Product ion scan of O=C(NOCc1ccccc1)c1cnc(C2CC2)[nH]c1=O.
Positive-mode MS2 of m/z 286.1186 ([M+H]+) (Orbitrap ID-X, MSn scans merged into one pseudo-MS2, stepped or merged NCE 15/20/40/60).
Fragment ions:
#;peak_mz;RA;ion
1;51.0229;44;
2;65.0385;304;
3;68.0494;245;
4;68.9970;235;
5;91.0540;999;C7H7+
6;95.0490;53;
7;106.0650;141;C7H8N+
8;114.0185;38;
9;135.0552;84;C7H7N2O+
10;163.0501;164;C8H7N2O2+
11;181.0607;852;
12;286.1187;153;C15H16N3O3+
